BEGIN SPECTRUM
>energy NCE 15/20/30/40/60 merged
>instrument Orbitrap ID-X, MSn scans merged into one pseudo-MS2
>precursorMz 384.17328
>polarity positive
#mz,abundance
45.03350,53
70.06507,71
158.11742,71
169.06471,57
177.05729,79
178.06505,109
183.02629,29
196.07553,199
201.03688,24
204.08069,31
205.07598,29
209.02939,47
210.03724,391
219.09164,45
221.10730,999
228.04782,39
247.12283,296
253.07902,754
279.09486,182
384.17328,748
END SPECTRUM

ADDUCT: [M+H]+
FRAGMENTS: 253.07902 C15H13N2S+, 221.10730 C15H13N2+, 210.03724 C13H8NS+
FORMULA: C21H25N3O2S
CLASS: Organoheterocyclic compounds > Benzothiazepines > Dibenzothiazepines
GROUPS: alcohol, tertiary amine, benzene ring, piperazine
SMILES: OCCOCCN1CCN(C2=Nc3ccccc3Sc3ccccc32)CC1
NAME: quetiapine
